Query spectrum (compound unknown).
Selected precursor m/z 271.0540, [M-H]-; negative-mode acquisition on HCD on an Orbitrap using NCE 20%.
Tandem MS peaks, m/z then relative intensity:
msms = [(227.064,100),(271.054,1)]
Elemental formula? C14H12N2O2S
What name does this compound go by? 4,6-dimethyl-3-(1H-pyrrol-1-yl)thieno[2,3-b]pyridine-2-carboxylic acid
Any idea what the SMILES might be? OC(=O)c1sc2nc(C)cc(C)c2c1-n1cccc1
